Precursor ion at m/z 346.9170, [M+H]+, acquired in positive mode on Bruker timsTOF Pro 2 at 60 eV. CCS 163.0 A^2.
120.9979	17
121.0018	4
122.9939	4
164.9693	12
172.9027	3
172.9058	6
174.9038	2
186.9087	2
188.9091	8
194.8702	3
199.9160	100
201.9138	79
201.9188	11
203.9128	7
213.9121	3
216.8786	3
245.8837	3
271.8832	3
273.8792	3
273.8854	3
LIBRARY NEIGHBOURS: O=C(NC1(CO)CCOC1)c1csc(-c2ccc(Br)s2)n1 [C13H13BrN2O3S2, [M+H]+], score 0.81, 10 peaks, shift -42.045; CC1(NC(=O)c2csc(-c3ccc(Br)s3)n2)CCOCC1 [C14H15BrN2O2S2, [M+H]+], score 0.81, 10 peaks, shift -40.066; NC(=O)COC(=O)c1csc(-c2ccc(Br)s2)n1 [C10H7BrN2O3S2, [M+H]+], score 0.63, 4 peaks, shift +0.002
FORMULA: C10H7BrN2O3S2
RDBE: 8
SMILES: NC(=O)COC(=O)c1csc(-c2cc(Br)cs2)n1
